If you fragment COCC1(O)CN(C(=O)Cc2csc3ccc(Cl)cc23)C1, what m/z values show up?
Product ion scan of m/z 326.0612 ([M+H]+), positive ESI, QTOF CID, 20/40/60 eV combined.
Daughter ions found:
68.0496 3
71.0491 23
86.0601 4
100.0759 11
102.0461 3
118.0867 92
144.0663 4
145.0109 5
146.0185 9
180.9880 100
326.0615 77
